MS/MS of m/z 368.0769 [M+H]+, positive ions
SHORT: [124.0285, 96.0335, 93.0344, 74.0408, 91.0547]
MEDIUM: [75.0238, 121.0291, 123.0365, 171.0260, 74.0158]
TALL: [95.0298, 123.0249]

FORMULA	C17H15F2NO4S
FRAGMENTS	123.0365 C3H9NO2S+
SMILES	O=C(c1ccccc1OC(F)F)N1CCS(=O)(=O)c2ccccc2C1
INSTRUMENT	Bruker timsTOF Pro 2
COLLISION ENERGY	60 eV
CCS	173.4
